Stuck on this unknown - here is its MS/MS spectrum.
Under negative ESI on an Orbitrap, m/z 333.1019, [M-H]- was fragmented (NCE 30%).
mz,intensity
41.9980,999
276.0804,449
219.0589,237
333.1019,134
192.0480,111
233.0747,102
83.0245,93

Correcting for [M-H]-, the parent compound comes out at 333.1019 + 1.0073 = 334.1092 Da.
Formula: C15H18N4O3S, -2.3 ppm, RDBE 9 (one of 38 candidates at 5 ppm).
Peak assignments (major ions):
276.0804 C13H14N3O2S-, loss of C2H3NO
233.0747 C12H13N2OS-, loss of C3H4N2O2
219.0589 C11H11N2OS-, loss of C4H6N2O2
83.0245 C3H3N2O-, loss of C12H14N2O2S
41.9980 CNO-, loss of C14H17N3O2S; cyanate
On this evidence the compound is N-methyl-N'-[(4-oxo-6,7,8,9-tetrahydro-4H-cyclohepta[4,5]thieno[2,3-d]pyrimidin-3(5H)-yl)acetyl]urea (C15H18N4O3S), SMILES CNC(=O)NC(=O)Cn1cnc2sc3c(c2c1=O)CCCCC3.
